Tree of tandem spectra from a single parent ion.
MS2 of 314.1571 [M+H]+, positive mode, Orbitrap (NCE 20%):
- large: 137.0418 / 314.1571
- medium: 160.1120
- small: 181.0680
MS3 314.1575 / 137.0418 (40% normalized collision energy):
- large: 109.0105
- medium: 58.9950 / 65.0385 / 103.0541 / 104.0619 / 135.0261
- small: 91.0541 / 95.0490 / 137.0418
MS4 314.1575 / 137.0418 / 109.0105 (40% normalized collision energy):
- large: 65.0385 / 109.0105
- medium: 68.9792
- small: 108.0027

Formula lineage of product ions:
C19H24NOS+, minus C11H15NO gives C8H9S+, minus C2H4 gives C6H5S+
1. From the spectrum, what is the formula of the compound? C19H23NOS
2. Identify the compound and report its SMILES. c1ccc(SCCOCCN2CCc3ccccc3C2)cc1
